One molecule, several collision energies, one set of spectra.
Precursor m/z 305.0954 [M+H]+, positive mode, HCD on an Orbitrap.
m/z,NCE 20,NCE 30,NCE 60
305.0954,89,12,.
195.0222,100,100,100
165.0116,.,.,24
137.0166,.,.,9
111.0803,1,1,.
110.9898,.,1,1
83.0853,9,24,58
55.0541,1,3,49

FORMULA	C15H16N2O3S
SMILES	O=C(Nc1nc2cc3c(cc2s1)OCO3)C1CCCCC1
